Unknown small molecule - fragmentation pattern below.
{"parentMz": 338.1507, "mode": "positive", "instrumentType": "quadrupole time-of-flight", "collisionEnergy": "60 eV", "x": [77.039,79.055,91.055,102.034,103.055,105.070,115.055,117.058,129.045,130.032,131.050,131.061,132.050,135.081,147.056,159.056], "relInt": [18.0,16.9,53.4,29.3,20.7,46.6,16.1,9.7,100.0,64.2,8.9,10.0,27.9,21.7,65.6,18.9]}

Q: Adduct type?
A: [M+H]+
Q: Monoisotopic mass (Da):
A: 337.1426
Q: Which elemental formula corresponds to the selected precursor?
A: C19H20N3O3+
Q: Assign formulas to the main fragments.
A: 147.056 C8H7N2O+, 129.045 C8H5N2+, 91.055 C7H7+
Q: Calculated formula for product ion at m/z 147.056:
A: C8H7N2O+
Q: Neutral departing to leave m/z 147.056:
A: C11H13NO2
Q: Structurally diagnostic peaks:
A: 91.055 = benzyl/tropylium, 77.039 = phenyl
Q: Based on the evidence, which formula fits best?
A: C19H19N3O3
Q: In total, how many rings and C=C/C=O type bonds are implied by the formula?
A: 12
Q: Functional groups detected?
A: amide, methoxy, benzene ring, pyrimidine
Q: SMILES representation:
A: COc1ccccc1CCNC(=O)Cn1cnc2ccccc2c1=O
Q: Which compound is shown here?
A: N-[2-(2-methoxyphenyl)ethyl]-2-(4-oxo-3,4-dihydroquinazolin-3-yl)acetamide
